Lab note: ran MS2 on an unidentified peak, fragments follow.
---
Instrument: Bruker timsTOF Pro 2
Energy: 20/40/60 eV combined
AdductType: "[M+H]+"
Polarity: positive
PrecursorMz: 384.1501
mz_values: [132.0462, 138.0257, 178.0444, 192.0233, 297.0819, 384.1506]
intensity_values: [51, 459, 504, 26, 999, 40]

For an [M+H]+ ion, the uncharged species has mass 384.1501 - 1.0073 = 383.1428 Da.
Accurate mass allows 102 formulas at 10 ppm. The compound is C19H21N5O2S (+3.2 ppm, 12 rings plus double bonds).
My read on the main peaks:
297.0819 C15H13N4OS+, loss of morpholine (C4H9NO)
178.0444 C8H8N3S+, loss of C11H14N2O2
Likely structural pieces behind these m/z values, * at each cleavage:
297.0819 *C(=O)c1ccc(NCc2nc(-c3cnn(C)c3)cs2)cc1
178.0444 *Cc1nc(-c2cnn(C)c2)cs1
The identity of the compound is Cn1cc(-c2csc(CNc3ccc(C(=O)N4CCOCC4)cc3)n2)cn1, formula C19H21N5O2S.
